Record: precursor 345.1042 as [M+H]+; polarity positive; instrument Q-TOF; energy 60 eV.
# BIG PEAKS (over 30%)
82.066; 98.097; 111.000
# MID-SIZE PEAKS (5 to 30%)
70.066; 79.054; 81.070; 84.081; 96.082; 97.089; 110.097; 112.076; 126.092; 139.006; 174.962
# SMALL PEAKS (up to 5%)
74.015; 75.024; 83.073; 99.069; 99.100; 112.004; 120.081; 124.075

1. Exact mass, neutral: 344.0961
2. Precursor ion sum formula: C15H22ClN2O3S+
3. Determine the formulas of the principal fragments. 111.000 C6H4Cl+, 98.097 C6H12N+, 82.066 C5H8N+
4. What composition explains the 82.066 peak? C5H8N+
5. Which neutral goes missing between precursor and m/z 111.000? C9H18N2O3S
6. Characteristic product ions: 84.081 = tetrahydropyridinium (piperidine type)
7. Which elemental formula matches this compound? C15H21ClN2O3S
8. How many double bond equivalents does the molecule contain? 6
9. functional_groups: amide, secondary amine, benzene ring, piperidine, aryl chloride
10. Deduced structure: c1(Cl)ccc(S(=O)(=O)CC(=O)N2CCCC(CNC)C2)cc1
